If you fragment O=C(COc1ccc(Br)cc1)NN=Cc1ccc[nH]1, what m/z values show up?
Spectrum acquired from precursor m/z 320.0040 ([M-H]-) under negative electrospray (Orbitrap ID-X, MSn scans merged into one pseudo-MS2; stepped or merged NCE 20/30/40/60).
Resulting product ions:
ion at 41.9983, 0.03 / ion at 78.0348, 0.02 / ion at 78.9187, 1.00 / ion at 91.0301, 0.11 / ion at 96.0452, 0.04 / ion at 148.0510, 0.04 / ion at 170.9446, 0.68 / ion at 227.9657, 0.03 / ion at 261.9978, 0.06 / ion at 320.0030, 0.05
